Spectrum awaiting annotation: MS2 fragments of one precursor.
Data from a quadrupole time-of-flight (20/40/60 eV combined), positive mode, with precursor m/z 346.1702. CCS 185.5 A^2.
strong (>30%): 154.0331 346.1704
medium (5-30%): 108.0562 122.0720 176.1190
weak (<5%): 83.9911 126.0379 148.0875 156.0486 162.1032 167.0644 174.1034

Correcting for [M+H]+, the parent compound comes out at 346.1702 - 1.0073 = 345.1629 Da.
formula_candidates=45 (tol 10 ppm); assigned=C17H23N5OS; error=+1.7 ppm; rdbe=9
Subformula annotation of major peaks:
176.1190 C10H14N3+, loss of C7H10N2OS
154.0331 C7H8NOS+, loss of C10H16N4
122.0720 C6H8N3+, loss of C11H16N2OS
108.0562 C5H6N3+, loss of C12H18N2OS
83.9911 C3H2NS+, loss of C14H22N4O
Cleaved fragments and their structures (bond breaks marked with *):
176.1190 *CC1CCCN(c2ncccn2)C1
154.0331 *C(=O)c1csc(C(C)C)n1
83.9911 *c1csc(*)n1
Answer: C17H23N5OS, CC(C)c1nc(C(=O)NCC2CCCN(c3ncccn3)C2)cs1
